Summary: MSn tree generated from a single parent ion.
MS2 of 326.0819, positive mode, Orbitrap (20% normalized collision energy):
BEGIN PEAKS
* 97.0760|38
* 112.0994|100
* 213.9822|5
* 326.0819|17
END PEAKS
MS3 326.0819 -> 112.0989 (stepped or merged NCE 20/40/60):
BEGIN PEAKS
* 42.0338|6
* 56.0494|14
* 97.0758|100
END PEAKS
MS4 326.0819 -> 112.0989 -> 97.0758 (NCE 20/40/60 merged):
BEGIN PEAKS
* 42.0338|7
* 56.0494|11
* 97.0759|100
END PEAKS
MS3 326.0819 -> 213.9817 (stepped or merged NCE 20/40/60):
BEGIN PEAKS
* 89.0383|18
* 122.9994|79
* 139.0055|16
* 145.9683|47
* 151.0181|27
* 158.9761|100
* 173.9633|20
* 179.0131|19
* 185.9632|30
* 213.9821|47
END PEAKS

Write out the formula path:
C15H18Cl2N3O+ -(C9H6Cl2NO)-> C6H12N2+ -(CH3)-> C5H9N2+
C15H18Cl2N3O+ -(C6H12N2)-> C9H6Cl2NO+
{"adduct": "[M+H]+", "formula": "C15H17Cl2N3O", "smiles": "COc1c(C(C#N)N2N=C(C)CC2(C)C)ccc(Cl)c1Cl"}
